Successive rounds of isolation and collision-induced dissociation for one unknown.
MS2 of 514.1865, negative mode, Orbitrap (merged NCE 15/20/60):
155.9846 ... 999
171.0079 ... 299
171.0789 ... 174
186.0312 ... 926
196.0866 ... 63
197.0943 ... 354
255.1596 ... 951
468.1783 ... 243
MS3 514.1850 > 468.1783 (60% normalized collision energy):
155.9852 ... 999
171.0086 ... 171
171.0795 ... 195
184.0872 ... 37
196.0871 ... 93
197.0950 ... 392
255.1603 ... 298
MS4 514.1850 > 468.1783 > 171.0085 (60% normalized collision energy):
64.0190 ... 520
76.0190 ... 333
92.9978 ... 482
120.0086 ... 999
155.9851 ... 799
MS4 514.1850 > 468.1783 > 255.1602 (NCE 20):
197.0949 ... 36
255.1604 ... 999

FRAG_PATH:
C25H29ClN5O5- -(CH2O2)-> C24H27ClN5O3-
Give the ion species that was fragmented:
[M+HCOO]-
Write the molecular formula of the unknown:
C24H28ClN5O3
Compound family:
Piperazines
Best-matching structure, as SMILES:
COc1cc(OC)c(NC(=O)Nc2ccc3nc(N4CCN(C)CC4)cc(C)c3c2)cc1Cl
Title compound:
1-(5-chloro-2,4-dimethoxyphenyl)-3-[4-methyl-2-(4-methylpiperazin-1-yl)quinolin-6-yl]urea
